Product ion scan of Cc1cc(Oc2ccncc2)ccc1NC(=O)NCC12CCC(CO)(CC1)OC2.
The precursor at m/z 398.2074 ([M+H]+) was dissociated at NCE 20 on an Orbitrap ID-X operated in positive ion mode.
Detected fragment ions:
107.085:104, 119.085:50, 227.081:310, 244.107:44, 256.107:55, 398.207:999
